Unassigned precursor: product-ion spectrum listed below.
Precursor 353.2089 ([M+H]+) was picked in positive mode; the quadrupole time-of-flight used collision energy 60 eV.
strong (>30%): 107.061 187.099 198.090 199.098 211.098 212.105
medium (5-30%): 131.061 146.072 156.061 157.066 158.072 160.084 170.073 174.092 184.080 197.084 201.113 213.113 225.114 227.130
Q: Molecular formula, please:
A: C19H24N6O
Q: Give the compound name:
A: 2-methyl-2-{4-[4-(1-methyl-1H-pyrazol-4-yl)pyrimidin-2-yl]piperidine-1-carbonyl}butanenitrile
Q: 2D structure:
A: CCC(C)(C#N)C(=O)N1CCC(c2nccc(-c3cnn(C)c3)n2)CC1
